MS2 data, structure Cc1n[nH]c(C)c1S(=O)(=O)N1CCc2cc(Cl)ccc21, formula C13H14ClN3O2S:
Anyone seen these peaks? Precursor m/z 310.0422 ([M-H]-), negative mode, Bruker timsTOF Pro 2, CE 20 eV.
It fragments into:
94.053 (57);
110.048 (22);
158.016 (999);
310.043 (857)
